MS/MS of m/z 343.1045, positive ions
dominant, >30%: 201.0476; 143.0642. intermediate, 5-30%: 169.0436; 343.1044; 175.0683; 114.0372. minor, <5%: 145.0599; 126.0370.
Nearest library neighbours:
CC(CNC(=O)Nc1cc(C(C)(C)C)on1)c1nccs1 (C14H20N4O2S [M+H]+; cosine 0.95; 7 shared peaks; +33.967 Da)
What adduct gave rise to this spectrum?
[M+H]+
Anyone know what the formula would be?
C14H16F2N4O2S
Give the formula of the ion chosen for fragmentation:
C14H17F2N4O2S+
What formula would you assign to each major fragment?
201.0476 C8H7F2N2O2+, 175.0683 C7H9F2N2O+, 143.0642 C6H11N2S+, 114.0372 C5H8NS+
How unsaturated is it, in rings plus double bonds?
8
Structural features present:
urea, pyridine, thiazole
Structure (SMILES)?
CC(CNC(=O)Nc1cccc(OCC(F)F)n1)c1nccs1
MS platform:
Bruker timsTOF Pro 2
CE:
20 eV
Collision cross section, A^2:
170.2
